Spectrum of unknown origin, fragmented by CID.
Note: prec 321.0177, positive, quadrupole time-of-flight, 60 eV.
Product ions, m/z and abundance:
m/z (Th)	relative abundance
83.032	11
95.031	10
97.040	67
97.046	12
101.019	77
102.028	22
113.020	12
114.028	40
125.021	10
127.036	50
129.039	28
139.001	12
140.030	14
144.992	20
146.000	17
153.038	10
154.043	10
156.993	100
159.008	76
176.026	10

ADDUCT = [M+H]+
NEUTRAL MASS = 320.0101
PRECURSOR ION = C11H11F2N2O3S2+
FRAGMENTS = 176.026 C5H8N2O3S+, 144.992 C6H3F2S+, 139.001 C7H4FS+, 114.028 C6H4F2+
FORMULA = C11H10F2N2O3S2
RDBE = 7
GROUPS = thioether; benzene ring; aryl fluoride
SMILES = CS(=O)(=O)Cc1noc(CSc2ccc(F)c(F)c2)n1
NAME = 5-{[(3,4-difluorophenyl)sulfanyl]methyl}-3-(methanesulfonylmethyl)-1,2,4-oxadiazole
